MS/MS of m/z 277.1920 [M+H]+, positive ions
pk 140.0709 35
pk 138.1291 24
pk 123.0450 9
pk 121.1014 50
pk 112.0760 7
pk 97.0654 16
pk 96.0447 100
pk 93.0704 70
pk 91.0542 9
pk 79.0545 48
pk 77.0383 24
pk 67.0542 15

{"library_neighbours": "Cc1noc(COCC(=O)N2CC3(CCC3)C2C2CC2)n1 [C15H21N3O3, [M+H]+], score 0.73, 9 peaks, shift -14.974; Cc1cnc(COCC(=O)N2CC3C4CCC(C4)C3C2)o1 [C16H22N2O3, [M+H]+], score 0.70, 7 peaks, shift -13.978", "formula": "C16H24N2O2", "fragments": "121.1014 C9H13+; 96.0447 C5H6NO+; 93.0704 C7H9+", "smiles": "O=C1CCC(CC(=O)NCC2CC3C=CC2CC3)CN1", "name": "N-({bicyclo[2.2.2]oct-5-en-2-yl}methyl)-2-(6-oxopiperidin-3-yl)acetamide", "instrument": "Bruker timsTOF Pro 2", "collision_energy": "40 eV", "ccs": "173.7"}
